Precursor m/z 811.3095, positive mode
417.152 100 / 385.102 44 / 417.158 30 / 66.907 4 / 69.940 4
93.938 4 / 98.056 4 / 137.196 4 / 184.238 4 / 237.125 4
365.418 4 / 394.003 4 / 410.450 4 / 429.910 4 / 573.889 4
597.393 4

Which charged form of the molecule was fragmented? [2M+Na]+. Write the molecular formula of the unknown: C19H21F3N4O2. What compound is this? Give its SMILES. O=C(Cn1cnc2c1CCNC21CCOCC1)NCc1c(F)cc(F)cc1F. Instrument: Bruker timsTOF Pro 2. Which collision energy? 40 eV. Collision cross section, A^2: 266.9.
